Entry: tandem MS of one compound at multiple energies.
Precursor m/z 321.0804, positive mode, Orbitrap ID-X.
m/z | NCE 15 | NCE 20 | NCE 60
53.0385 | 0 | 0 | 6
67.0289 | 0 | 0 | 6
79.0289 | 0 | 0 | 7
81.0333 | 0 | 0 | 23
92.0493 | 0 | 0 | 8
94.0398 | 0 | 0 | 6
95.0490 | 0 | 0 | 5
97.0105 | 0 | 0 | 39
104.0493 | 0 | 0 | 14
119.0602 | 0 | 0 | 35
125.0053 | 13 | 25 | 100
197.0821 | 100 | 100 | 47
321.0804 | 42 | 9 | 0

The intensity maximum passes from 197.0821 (C11H9N4+) at low energy to 125.0053 (C6H5OS+) at high energy.
{"adduct": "[M+H]+", "formula": "C17H12N4OS", "smiles": "Oc1ccc(Sc2ccc3nnc(-c4ccccc4)n3n2)cc1"}
